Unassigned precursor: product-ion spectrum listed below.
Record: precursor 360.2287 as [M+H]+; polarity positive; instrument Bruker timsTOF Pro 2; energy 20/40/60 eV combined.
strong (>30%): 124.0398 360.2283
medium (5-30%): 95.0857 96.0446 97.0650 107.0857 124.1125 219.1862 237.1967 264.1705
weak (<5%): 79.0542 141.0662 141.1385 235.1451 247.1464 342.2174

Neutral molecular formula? C20H29N3O3. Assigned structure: CCC1CC1C(=O)NCC1C2CCCC1N(C(=O)CCc1ccon1)C2.
